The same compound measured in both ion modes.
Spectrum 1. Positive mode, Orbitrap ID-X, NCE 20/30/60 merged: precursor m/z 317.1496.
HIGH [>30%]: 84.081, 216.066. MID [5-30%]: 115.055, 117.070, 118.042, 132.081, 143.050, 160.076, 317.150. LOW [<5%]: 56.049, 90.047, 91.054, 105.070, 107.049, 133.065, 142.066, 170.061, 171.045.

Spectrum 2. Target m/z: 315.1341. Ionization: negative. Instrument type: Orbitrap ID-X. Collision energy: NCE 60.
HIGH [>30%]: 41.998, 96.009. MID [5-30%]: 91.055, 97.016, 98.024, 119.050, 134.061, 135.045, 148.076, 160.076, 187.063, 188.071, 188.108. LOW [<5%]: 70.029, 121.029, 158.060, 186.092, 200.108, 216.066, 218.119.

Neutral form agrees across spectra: 316.1423 from 317.1496 as [M+H]+, 316.1414 from 315.1341 as [M-H]-.
1. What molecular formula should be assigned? C17H20N2O4
2. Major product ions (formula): from the [M+H]+ precursor, 216.066 C12H10NO3+; 160.076 C10H10NO+; 118.042 C8H6O+; 117.070 C9H9+; 84.081 C5H10N+
3. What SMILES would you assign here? O=C1CC(Cc2ccc(C(=O)N3CCCC3CO)cc2)C(=O)N1
